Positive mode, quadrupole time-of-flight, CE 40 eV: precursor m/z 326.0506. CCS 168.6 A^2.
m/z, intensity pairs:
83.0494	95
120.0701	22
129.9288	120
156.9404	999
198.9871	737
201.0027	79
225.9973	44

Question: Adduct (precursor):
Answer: [M+H]+
Question: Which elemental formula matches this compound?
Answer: C13H16BrN3O2
Question: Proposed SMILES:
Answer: n1c(C(C)C)ncc(Br)c1C(=O)NC1C2COCC21
